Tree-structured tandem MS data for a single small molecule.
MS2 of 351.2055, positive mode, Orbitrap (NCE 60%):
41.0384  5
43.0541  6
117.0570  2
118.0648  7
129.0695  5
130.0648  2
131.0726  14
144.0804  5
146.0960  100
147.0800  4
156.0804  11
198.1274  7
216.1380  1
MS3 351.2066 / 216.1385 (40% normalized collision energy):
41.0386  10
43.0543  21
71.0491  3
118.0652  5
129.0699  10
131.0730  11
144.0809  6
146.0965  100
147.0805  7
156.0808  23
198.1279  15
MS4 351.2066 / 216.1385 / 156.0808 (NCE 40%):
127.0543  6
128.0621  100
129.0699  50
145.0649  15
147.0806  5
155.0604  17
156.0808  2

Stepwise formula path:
C22H27N2O2+, minus C8H9NO gives C14H18NO+, minus C3H8O gives C11H10N+
Which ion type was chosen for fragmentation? [M+H]+. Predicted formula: C22H26N2O2. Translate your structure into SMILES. CC(=O)N(c1ccccc1)C1CC(C)N(C(=O)C(C)C)c2ccccc21.
